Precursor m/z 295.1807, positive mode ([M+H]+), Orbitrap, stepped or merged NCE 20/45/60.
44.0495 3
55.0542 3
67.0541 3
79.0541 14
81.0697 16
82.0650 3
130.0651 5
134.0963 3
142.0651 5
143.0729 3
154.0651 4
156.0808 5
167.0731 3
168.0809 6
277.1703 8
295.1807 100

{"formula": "C19H22N2O", "class": "Cinchona alkaloids", "np_class": "Alkaloids > Tryptophan alkaloids", "smiles": "C=CC1CN2CCC1CC2C(O)c1ccnc2ccccc12", "reported_from": "Cinchona calisaya, Cinchona pubescens, Ciliosemina pedunculata, among others"}
